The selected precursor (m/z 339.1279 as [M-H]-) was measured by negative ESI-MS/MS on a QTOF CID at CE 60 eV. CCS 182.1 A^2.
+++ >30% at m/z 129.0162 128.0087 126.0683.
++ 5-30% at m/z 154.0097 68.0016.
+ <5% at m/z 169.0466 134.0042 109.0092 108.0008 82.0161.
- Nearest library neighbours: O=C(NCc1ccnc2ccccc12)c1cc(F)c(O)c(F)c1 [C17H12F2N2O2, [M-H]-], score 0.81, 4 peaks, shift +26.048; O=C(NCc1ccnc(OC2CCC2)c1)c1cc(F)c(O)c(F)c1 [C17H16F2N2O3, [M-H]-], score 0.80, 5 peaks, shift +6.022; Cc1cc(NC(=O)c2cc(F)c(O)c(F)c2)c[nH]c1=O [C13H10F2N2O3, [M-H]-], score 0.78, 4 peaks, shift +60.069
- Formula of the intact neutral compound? C15H18F2N4O3
- Which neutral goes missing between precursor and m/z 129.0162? C9H14N4O2
- Proposed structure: CN(C)Cc1nc(C(C)(C)NC(=O)c2cc(F)c(O)c(F)c2)no1
